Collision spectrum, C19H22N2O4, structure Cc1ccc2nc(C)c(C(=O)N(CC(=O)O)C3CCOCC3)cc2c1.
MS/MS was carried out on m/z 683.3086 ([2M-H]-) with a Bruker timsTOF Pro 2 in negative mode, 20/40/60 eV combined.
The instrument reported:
strong (>30%): 297.1612 [C18H21N2O2-] 341.1515 [C19H21N2O4-]
medium (5-30%): 156.0819 [C11H10N-]
weak (<5%): 269.1654 [C17H21N2O-] 295.1447 [C18H19N2O2-]
